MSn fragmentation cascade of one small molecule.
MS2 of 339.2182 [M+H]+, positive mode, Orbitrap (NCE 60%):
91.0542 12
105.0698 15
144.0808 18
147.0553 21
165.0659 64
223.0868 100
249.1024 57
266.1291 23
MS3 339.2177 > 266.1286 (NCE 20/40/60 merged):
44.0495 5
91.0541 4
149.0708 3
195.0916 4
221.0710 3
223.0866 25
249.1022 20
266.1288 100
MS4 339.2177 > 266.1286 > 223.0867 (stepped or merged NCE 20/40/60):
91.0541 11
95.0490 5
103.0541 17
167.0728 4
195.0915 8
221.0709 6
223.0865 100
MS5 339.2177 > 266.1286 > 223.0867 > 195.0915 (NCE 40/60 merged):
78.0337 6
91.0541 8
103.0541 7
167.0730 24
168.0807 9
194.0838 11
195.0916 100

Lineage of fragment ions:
C20H27N4O+ -(C4H11N)-> C16H16N3O+ -(C2H5N)-> C14H11N2O+ -(CO)-> C13H11N2+
Provide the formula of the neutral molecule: C20H26N4O. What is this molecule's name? N,N-DIETHYL-2-(3-PHENYLPIPERAZIN-1-YL)PYRIDINE-3-CARBOXAMIDE. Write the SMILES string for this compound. C(=O)(c1cccnc1N1CCNC(c2ccccc2)C1)N(CC)CC.
